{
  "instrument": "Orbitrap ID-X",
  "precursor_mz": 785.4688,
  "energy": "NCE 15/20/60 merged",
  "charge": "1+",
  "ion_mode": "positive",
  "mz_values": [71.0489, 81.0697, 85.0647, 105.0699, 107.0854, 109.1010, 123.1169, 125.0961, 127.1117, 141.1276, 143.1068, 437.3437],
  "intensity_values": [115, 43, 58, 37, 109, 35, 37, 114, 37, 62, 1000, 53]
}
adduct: [M+H]+
formula: C41H68O14
fragments: 143.1068 C8H15O2+; 125.0961 C8H13O+; 71.0489 C4H7O+
groups: alcohol, glycoside, steroid-type tetracycle
name: Astragaloside III
smiles: CC(C)(O)C1CCC(C)(C2C(O)CC3(C)C4CC(O)C5C(C)(C)C(OC6OCC(O)C(O)C6OC6OC(CO)C(O)C(O)C6O)CCC56CC46CCC23C)O1
main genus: Astragalus
